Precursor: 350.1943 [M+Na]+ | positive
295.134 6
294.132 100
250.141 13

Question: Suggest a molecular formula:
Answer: C17H29NO5
Question: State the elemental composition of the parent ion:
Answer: C17H29NNaO5+
Question: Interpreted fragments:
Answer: 294.132 C13H21NNaO5+; 250.141 C12H21NNaO3+
Question: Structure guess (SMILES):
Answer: CC1CCC(C(=O)OC(C)(C)C)C(C)N1C(=O)C1COCCO1
Question: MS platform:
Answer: Bruker timsTOF Pro 2
Question: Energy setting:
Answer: 40 eV
Question: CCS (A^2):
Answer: 195.3
